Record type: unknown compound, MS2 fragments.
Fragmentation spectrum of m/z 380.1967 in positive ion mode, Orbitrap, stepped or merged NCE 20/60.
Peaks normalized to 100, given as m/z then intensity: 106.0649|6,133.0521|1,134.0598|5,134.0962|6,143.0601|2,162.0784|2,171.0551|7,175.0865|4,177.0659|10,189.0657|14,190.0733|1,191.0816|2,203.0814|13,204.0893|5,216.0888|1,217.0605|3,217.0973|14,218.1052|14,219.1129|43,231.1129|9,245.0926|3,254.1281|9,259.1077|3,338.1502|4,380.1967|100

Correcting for [M+H]+, the parent compound comes out at 380.1967 - 1.0073 = 379.1894 Da.
We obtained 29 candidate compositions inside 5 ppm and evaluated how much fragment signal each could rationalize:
C22H25N3O3 -0.4 ppm, 100%
C16H26N7O2P +2.3 ppm, 93%
C19H26FN3O4 -3.5 ppm, 93%
C15H22FN9O2 +3.6 ppm, 93%
m/z 245.0926 -> C13H13N2O3+ (from C22H25N3O3); no match within C16H26N7O2P.
Since C22H25N3O3 explains more fragment intensity than any rival, it was chosen (-0.4 ppm, RDBE 12).
Major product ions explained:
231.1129 C13H15N2O2+, loss of C9H11NO
219.1129 C12H15N2O2+, loss of C10H11NO
218.1052 C12H14N2O2+, loss of C10H12NO
217.0973 C12H13N2O2+, loss of C10H13NO
203.0814 C11H11N2O2+, loss of C11H15NO
189.0657 C10H9N2O2+, loss of C12H17NO
177.0659 C9H9N2O2+, loss of C13H17NO
171.0551 C10H7N2O+, loss of C12H19NO2
134.0962 C9H12N+, loss of C13H14N2O3
Spectrum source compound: CCc1ccc(NC(=O)Cn2c(C(C)C)nc3cc4c(cc32)OCCO4)cc1, C22H25N3O3.
